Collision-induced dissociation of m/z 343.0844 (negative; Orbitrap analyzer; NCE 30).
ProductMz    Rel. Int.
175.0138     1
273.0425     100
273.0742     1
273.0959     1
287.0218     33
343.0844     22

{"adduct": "[M-H]-", "formula": "C18H17ClN2O3", "fragments": "287.0218 C14H8ClN2O3-, 273.0425 C14H10ClN2O2-", "smiles": "CC1(C)COc2cc(NC(=O)c3cccc(Cl)c3)ccc2NC1=O"}
